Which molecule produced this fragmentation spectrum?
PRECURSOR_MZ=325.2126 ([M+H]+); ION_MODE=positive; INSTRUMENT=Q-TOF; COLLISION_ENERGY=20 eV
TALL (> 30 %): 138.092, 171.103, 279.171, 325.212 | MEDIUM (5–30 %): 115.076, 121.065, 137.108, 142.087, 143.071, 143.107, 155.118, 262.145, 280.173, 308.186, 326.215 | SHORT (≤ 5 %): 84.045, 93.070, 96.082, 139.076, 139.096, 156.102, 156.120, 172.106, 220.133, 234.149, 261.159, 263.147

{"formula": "C17H28N2O4", "smiles": "CCOC(=O)CC(C)(C)CC(=O)NC1CCC(=O)NC1C1CC1", "name": "ethyl 4-[(2-cyclopropyl-6-oxopiperidin-3-yl)carbamoyl]-3,3-dimethylbutanoate"}
